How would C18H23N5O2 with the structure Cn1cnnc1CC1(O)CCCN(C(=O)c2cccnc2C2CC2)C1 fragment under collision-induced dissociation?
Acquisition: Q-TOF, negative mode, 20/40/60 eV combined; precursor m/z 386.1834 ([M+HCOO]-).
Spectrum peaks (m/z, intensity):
243.1133	999	C14H15N2O2-
225.1016	134	C14H13N2O-
386.1868	114
158.0596	73	C10H8NO-
340.1781	41	C18H22N5O2-
153.0540	30
322.1699	29	C18H20N5O-
CCS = 189.0
